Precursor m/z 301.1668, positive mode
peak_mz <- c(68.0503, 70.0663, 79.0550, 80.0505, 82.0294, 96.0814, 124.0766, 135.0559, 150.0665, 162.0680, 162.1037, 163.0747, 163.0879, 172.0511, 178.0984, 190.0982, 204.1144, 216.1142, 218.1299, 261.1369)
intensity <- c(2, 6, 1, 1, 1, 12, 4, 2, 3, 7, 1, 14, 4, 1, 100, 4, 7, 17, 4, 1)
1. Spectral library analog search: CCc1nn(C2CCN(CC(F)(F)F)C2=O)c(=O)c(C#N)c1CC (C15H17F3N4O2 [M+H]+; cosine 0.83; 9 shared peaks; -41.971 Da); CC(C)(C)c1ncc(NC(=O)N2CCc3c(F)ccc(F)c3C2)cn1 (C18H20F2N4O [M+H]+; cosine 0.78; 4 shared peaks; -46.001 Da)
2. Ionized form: [M+H]+
3. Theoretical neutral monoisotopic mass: 300.1586
4. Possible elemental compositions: C9H20N10S (+0.7 ppm), C16H20N4O2 (+3.0 ppm), C8H25ClN8S (-5.4 ppm), C15H24O6 (+7.4 ppm); 25 CHNOPSFCl formulas within 10 ppm
5. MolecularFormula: C16H20N4O2
6. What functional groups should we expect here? lactam, nitrile
7. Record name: 5,6-diethyl-3-oxo-2-[2-oxo-1-(prop-2-en-1-yl)pyrrolidin-3-yl]-2,3-dihydropyridazine-4-carbonitrile
8. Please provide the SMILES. C1CC(n2nc(CC)c(CC)c(C#N)c2=O)C(=O)N1CC=C
9. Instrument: Bruker timsTOF Pro 2
10. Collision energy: 40 eV
11. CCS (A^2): 172.2
